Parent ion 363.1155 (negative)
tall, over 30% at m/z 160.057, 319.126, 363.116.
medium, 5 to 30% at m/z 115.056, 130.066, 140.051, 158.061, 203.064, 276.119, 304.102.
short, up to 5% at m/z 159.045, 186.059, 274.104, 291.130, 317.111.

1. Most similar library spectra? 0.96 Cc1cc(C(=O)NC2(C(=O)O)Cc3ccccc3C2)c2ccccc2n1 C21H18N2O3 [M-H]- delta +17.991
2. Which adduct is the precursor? [M-H]-
3. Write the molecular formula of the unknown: C21H17FN2O3
4. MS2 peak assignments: 319.126 C20H16FN2O-, 160.057 C10H7FN-, 130.066 C9H8N-
5. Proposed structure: Cc1cc(C(=O)NC2(C(=O)O)Cc3ccccc3C2)c2ccc(F)cc2n1
6. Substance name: 2-(7-fluoro-2-methylquinoline-4-amido)-2,3-dihydro-1H-indene-2-carboxylic acid
7. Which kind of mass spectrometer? Bruker timsTOF Pro 2
8. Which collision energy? stepped 20/40/60 eV
9. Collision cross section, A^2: 192.4
